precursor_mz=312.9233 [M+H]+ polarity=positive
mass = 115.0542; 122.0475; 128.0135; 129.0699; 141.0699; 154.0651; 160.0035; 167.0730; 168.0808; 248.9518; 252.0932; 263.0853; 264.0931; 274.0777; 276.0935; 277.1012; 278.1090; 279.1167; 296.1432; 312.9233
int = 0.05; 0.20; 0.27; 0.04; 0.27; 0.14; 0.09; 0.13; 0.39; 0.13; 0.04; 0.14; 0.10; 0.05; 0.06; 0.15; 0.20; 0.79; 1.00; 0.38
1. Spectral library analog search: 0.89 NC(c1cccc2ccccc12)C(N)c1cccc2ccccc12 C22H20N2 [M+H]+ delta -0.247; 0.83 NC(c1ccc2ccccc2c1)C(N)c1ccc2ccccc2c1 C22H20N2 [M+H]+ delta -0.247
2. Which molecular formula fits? C7H6ClIN2O2
3. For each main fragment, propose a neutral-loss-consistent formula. 248.9518 C6H6IN2O+; 128.0135 C5H5ClN2+; 122.0475 C6H6N2O+
4. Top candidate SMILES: COC(=O)c1cc(N)nc(Cl)c1I
5. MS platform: Orbitrap ID-X, MSn scans merged into one pseudo-MS2
6. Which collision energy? NCE 20/30/40/60 merged
